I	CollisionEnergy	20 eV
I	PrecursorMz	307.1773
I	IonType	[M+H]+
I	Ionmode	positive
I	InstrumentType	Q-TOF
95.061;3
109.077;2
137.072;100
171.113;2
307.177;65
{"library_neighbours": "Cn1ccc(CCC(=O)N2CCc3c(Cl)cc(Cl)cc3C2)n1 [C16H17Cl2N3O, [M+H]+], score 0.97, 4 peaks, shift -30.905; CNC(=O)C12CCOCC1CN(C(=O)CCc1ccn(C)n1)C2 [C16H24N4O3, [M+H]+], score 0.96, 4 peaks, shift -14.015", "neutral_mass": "306.1692", "formula": "C15H22N4O3", "fragments": "137.072 C7H9N2O+, 95.061 C5H7N2+", "groups": "amide, pyrrolidine, pyrazole", "smiles": "Cn1ccc(CCC(=O)N2CC3COCCC3(C(N)=O)C2)n1"}
